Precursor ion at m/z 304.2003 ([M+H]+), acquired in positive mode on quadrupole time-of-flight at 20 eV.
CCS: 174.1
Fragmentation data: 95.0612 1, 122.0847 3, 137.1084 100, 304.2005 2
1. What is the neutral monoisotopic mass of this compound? 303.1922
2. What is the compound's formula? C15H24F3N3
3. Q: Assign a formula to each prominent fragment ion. 137.1084 C8H13N2+
4. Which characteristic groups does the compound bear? secondary amine, pyrazole, trifluoromethyl
5. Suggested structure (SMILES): CC(C)(C)c1n[nH]cc1CNC1CCC(C(F)(F)F)CC1
